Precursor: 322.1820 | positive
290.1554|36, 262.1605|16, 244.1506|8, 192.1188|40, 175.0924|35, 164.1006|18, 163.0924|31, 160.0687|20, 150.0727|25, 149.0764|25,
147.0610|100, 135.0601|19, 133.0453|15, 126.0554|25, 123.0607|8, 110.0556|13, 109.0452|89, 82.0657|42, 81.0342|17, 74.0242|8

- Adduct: [M+H]+
- What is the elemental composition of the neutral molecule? C18H24FNO3
- Peak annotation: 290.1554 C17H21FNO2+; 192.1188 C12H15FN+; 175.0924 C12H12F+; 163.0924 C11H12F+; 149.0764 C10H10F+; 147.0610 C10H8F+; 109.0452 C7H6F+; 82.0657 C5H8N+
- Ring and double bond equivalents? 7
- Putative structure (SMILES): COC(C(=O)N1CCC(O)(Cc2cccc(F)c2)CC1)C1CC1
- Identity: 2-cyclopropyl-1-{4-[(3-fluorophenyl)methyl]-4-hydroxypiperidin-1-yl}-2-methoxyethan-1-one
- MS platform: Bruker timsTOF Pro 2
- Collision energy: 40 eV
- Collision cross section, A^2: 177.1
